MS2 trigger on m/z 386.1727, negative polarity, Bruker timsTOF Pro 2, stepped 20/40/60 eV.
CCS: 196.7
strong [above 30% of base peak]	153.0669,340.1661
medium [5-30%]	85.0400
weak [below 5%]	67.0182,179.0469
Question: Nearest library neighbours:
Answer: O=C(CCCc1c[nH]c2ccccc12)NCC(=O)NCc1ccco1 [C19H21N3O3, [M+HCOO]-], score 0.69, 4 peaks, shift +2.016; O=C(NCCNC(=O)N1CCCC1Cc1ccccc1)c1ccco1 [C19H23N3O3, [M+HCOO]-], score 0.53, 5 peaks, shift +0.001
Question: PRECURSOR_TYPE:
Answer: [M+HCOO]-
Question: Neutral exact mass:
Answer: 341.1739
Question: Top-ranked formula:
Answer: C19H23N3O3
Question: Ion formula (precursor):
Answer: C20H24N3O5-
Question: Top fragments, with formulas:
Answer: 340.1661 C19H22N3O3-; 153.0669 C7H9N2O2-; 85.0400 C3H5N2O-
Question: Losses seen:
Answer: CH2O2 (formic acid from the adduct) to 340.1661
Question: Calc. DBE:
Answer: 10
Question: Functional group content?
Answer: amide, urea, benzene ring, furan
Question: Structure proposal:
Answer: O=C(NCCNC(=O)c1ccco1)NC(c1ccccc1)C1CCC1
